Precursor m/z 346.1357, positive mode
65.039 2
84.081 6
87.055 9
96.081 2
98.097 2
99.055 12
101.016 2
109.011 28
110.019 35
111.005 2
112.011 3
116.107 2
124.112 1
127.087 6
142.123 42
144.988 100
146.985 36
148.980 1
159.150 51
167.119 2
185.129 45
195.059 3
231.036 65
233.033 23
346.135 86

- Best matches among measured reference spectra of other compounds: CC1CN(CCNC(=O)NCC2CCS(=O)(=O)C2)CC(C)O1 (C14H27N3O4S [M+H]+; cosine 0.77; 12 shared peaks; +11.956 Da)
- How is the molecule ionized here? [M+H]+
- Uncharged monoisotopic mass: 345.1278
- Formulas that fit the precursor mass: C15H24ClN3O2S (+1.9 ppm), C13H20FN5O3S (+3.9 ppm), C17H25Cl2NO2 (+6.3 ppm); 67 CHNOPSFCl formulas within 10 ppm
- From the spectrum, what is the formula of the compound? C15H24ClN3O2S
- Assign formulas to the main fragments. 231.036 C9H12ClN2OS+, 185.129 C9H17N2O2+, 159.150 C8H19N2O+, 144.988 C6H6ClS+, 142.123 C8H16NO+, 110.019 C6H6S+, 109.011 C6H5S+, 99.055 C4H7N2O+
- Compound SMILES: CC1CN(CCNC(=O)NCCc2ccc(Cl)s2)CC(C)O1
- What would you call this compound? 3-[2-(5-chlorothiophen-2-yl)ethyl]-1-[2-(2,6-dimethylmorpholin-4-yl)ethyl]urea
- Instrument: Bruker timsTOF Pro 2
- Which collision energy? stepped 20/40/60 eV
- Collision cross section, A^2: 175.1
